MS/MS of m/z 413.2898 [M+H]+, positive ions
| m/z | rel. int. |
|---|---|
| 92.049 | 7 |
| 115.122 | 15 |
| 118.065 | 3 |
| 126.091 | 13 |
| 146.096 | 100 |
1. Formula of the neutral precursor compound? C24H36N4O2
2. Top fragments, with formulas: 146.096 C10H12N+; 126.091 C7H12NO+; 118.065 C8H8N+; 115.122 C6H15N2+; 92.049 C6H6N+
3. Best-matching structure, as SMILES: CCN1CCN(C(=O)CC2CCN(C(=O)C3(c4cccnc4)CCCC3)CC2)CC1
4. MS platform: Orbitrap ID-X
5. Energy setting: NCE 45
